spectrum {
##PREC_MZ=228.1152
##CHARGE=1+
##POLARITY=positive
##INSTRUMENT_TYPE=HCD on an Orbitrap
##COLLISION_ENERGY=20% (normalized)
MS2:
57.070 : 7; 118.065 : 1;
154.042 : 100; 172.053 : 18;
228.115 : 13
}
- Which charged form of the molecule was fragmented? [M+H]+
- State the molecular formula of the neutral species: C12H18ClNO
- Product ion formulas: 172.053 C8H11ClNO+, 154.042 C8H9ClN+, 57.070 C4H9+
- functional_groups: alcohol, secondary amine, benzene ring, aryl chloride
- In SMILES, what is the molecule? CC(C)(C)NCC(O)c1ccccc1Cl
